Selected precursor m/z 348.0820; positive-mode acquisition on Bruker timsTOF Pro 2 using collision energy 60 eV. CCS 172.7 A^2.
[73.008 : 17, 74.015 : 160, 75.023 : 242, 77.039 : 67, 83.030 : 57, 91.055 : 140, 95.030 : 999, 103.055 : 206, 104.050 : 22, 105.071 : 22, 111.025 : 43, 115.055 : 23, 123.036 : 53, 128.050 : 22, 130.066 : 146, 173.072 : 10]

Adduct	[M+H]+
Candidate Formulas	C11H9F4N7O2 (-1.9 ppm), C16H14FN3O3S (+2.1 ppm), C13H16Cl2FN5O (+9.0 ppm), C12H18Cl2F3N3O (-9.2 ppm); 102 CHNOPSFCl formulas within 10 ppm
Formula	C16H14FN3O3S
Fragments	103.055 C8H7+, 95.030 C6H4F+, 91.055 C7H7+, 77.039 C6H5+, 75.023 C6H3+
Diagnostic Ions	91.055 = benzyl/tropylium; 77.039 = phenyl
Smiles	O=S(=O)(Nc1nnc(CCc2ccccc2)o1)c1ccccc1F
